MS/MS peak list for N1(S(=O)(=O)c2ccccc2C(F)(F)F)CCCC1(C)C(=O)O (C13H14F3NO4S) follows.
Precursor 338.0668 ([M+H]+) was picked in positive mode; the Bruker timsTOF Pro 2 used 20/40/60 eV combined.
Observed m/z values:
79.0529 ... 72 (C6H7+), 82.0751 ... 62, 88.0766 ... 44 (C4H10NO+), 103.0557 ... 52, 149.0230 ... 53 (C6H7F2S+), 153.0110 ... 33, 182.9788 ... 55 (C7H2FNO2S+), 182.9830 ... 100, 184.9841 ... 39, 196.9930 ... 58,
237.0717 ... 32, 242.0130 ... 31, 244.0127 ... 49, 244.0189 ... 34
CCS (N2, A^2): 170.7
